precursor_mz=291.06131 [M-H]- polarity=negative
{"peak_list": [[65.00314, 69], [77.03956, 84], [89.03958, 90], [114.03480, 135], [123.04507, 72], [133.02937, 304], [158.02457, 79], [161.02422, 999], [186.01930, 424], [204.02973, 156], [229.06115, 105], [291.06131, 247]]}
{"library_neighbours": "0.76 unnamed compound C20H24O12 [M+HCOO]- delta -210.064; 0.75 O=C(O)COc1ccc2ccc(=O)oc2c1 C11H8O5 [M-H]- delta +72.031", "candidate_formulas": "C15H17O2PS (-0.3 ppm), C9H16F4N2S2 (-1.8 ppm), C13H12N2O6 (-3.3 ppm), C9H9ClN10 (-4.9 ppm); 26 CHNOPSFCl formulas within 5 ppm", "formula": "C13H12N2O6", "fragments": "186.01930 C10H4NO3-; 161.02422 C9H5O3-; 133.02937 C8H5O2-", "groups": "carboxylic acid; amide; phenol; primary amine; benzene ring", "name": "HADA", "smiles": "NC(CNC(=O)c1cc2ccc(O)cc2oc1=O)C(=O)O", "instrument": "Orbitrap ID-X, MSn scans merged into one pseudo-MS2", "collision_energy": "stepped or merged NCE 20/30/40/60"}
